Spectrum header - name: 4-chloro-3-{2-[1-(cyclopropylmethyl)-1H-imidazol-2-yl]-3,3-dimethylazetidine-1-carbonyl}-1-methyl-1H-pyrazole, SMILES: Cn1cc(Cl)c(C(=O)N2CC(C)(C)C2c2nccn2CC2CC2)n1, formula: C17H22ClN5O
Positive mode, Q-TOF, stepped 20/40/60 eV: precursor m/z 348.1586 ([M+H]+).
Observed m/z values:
# DOMINANT (>30%)
177.1400
# INTERMEDIATE (5-30%)
123.0926 [C7H11N2+], 143.0015 [C5H4ClN2O+]
# MINOR (<5%)
135.0925 [C8H11N2+], 348.1590 [C17H23ClN5O+]
Collision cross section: 184.8
